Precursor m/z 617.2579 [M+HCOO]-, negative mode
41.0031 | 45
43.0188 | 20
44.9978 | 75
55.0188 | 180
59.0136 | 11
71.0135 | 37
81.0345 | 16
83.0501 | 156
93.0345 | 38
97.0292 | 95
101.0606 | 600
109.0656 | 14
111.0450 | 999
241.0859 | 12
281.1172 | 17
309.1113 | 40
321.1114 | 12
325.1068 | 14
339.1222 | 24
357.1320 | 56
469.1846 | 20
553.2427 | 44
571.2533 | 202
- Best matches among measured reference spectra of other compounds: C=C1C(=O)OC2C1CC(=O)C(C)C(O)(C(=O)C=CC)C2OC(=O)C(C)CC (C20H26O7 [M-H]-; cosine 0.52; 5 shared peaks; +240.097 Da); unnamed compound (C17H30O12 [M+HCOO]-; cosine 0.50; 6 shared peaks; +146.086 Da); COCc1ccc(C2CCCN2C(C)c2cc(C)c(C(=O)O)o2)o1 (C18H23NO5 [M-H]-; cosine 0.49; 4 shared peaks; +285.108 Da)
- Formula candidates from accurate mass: C33H34F2N4O3 (-0.3 ppm), C33H37FN4O2S (-4.2 ppm), C31H40O10 (-4.3 ppm); 234 CHNOPSFCl formulas within 5 ppm
- Formula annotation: C31H40O10
- Which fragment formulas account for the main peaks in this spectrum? 571.2533 C31H39O10-; 357.1320 C20H21O6-; 111.0450 C6H7O2-; 101.0606 C5H9O2-; 97.0292 C5H5O2-; 83.0501 C5H7O-; 55.0188 C3H3O-; 44.9978 CHO2-
- Which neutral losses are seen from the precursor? CH2O2 (formic acid from the adduct) to 571.2533
- What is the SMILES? CCC(C)C(=O)OC1CC(O)C23C4OCC5(C(O)CC2C1(C)C(O)O4)C3C(=O)CC1(C)C(c2ccoc2)CC2OC215
- Instrument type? Orbitrap ID-X, MSn scans merged into one pseudo-MS2
- Energy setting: NCE 20/30/40/60 merged
